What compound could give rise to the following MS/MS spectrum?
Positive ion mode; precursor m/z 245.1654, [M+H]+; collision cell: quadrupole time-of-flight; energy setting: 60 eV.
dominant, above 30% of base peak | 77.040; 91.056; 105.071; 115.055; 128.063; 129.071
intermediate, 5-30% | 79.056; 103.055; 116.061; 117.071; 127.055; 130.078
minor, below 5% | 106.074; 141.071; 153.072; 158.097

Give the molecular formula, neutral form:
C15H20N2O
Deduced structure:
Cc1ccc(C2CC(NC3(C(N)=O)CC3)C2)cc1
